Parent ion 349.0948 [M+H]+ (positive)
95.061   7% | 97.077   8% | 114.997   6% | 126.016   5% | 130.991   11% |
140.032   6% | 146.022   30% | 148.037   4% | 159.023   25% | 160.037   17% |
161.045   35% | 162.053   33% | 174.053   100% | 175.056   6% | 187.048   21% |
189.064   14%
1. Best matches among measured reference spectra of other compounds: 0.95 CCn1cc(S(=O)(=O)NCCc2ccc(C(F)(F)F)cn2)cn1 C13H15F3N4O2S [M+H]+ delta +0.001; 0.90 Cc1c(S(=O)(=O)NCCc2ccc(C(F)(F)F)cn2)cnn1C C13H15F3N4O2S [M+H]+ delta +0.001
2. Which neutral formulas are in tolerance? C13H15F3N4O2S (+2.1 ppm), C12H26Cl2N2OS2 (+3.3 ppm), C9H15F3N4O7 (-5.1 ppm); 112 CHNOPSFCl formulas within 10 ppm
3. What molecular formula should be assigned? C13H15F3N4O2S
4. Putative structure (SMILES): CCn1cc(S(=O)(=O)NCCc2cc(C(F)(F)F)ccn2)cn1
5. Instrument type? Bruker timsTOF Pro 2
6. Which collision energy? 60 eV
7. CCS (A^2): 176.1
